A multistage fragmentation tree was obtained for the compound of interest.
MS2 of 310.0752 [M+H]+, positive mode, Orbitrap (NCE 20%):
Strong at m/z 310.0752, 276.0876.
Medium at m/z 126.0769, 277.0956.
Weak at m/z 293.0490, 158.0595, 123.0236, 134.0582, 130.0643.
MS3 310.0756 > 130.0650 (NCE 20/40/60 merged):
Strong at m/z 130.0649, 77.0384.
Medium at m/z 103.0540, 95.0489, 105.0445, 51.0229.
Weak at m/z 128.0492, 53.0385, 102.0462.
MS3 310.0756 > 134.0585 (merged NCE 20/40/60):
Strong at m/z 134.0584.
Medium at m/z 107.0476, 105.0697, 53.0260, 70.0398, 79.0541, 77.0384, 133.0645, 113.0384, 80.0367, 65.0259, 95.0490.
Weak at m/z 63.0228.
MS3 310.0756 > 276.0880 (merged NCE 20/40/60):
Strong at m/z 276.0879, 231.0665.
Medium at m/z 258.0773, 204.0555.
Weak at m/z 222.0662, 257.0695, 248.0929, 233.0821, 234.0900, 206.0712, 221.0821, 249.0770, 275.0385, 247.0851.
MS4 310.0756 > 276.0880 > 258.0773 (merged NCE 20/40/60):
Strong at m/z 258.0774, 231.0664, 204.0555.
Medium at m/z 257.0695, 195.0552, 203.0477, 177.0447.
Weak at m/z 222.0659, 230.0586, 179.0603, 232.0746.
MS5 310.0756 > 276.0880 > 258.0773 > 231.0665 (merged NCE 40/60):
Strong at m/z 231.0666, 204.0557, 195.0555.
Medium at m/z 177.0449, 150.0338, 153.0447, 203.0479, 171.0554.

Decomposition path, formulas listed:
C15H12N5OS+ -(C6H4N4OS)-> C9H8N+
C15H12N5OS+ -(H2S)-> C15H10N5O+ -(H2O)-> C15H8N5+ -(CHN)-> C14H7N4+
1. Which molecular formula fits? C15H11N5OS
2. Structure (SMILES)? Oc1cc(CSc2ncnc3nc[nH]c23)c2ccccc2n1
